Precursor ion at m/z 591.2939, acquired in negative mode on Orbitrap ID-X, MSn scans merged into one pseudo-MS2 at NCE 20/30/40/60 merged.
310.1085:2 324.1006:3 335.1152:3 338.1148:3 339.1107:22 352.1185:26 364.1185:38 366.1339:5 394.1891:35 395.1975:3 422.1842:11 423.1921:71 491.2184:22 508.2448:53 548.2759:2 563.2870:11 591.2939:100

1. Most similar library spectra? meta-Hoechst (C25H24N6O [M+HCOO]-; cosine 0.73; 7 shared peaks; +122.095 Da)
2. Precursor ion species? [M-H]-
3. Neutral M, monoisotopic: 592.3023
4. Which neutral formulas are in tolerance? C32H36N10O2 (-1.8 ppm), C32H47ClFN2O3P (+2.5 ppm), C21H47ClFN8O6P (-2.9 ppm), C21H50Cl2N10OS2 (+4.1 ppm), C20H50ClN10O2PS2 (+4.4 ppm); 204 CHNOPSFCl formulas within 5 ppm
5. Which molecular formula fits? C32H36N10O2
6. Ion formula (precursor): C32H35N10O2-
7. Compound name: Targapremir-210
8. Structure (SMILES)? CN1CCN(c2ccc3nc(-c4ccc5nc(-c6cccc(OCCCC(=O)NCCCN=[N+]=[N-])c6)[nH]c5c4)[nH]c3c2)CC1
